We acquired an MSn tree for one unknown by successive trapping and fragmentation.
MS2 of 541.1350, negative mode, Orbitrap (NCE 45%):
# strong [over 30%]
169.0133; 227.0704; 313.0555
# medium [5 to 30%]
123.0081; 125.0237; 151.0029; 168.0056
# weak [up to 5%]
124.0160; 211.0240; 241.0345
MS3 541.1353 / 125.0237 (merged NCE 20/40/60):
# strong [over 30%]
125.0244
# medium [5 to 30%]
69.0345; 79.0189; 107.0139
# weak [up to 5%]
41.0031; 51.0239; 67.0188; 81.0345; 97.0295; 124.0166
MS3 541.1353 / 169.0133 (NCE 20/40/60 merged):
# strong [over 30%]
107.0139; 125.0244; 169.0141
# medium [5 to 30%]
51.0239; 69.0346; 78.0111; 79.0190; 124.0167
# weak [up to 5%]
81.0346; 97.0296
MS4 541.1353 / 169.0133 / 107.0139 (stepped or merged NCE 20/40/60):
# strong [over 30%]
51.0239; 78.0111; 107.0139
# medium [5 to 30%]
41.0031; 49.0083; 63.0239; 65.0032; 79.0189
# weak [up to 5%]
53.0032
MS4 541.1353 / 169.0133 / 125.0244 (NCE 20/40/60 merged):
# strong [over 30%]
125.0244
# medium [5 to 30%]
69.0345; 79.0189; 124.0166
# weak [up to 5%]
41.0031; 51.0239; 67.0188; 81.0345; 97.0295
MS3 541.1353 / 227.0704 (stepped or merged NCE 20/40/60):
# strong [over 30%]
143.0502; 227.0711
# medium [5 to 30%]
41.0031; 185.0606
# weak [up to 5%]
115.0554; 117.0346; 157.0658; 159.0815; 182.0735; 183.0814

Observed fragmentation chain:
C27H25O12-, minus C21H20O9 gives C6H5O3-
C27H25O12-, minus C20H20O7 gives C7H5O5-, minus CH2O3 gives C6H3O2-
C27H25O12-, minus C20H20O7 gives C7H5O5-, minus CO2 gives C6H5O3-
C27H25O12-, minus C13H14O9 gives C14H11O3-
Adduct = [M-H]-
Formula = C27H26O12
Class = Phenylpropanoids and polyketides / Stilbenes
Smiles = O=C(OCC1OC(Oc2ccc(C=Cc3cc(O)cc(O)c3)cc2)C(O)C(O)C1O)c1cc(O)c(O)c(O)c1
Name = Resveratrol 4'-(6-galloylglucoside)
